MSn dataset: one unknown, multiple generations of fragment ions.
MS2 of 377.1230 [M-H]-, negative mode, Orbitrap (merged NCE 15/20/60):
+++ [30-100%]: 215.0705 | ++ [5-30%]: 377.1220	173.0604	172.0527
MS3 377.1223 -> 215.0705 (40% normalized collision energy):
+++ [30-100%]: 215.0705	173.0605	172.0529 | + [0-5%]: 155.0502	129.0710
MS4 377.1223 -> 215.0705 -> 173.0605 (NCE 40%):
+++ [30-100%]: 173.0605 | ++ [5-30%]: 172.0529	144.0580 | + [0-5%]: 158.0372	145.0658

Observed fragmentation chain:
C19H21O8- -(C6H10O5)-> C13H11O3- -(C2H2O)-> C11H9O2-
{"formula": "C19H22O8", "smiles": "CC(=O)c1c(C)cc2cccc(O)c2c1OC1OC(CO)C(O)C(O)C1O"}
